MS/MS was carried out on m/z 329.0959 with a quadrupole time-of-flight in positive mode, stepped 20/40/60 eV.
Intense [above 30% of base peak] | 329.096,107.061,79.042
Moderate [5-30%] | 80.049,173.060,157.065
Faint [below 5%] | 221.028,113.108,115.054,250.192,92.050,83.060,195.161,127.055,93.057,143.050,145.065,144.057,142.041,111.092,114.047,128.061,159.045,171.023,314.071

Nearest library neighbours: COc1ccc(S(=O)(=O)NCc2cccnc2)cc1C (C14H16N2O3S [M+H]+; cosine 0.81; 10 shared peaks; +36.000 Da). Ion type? [M+H]+. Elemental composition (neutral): C17H16N2O3S. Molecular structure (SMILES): COc1ccc(S(=O)(=O)NCc2cccnc2)c2ccccc12. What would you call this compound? 4-methoxy-N-[(pyridin-3-yl)methyl]naphthalene-1-sulfonamide.
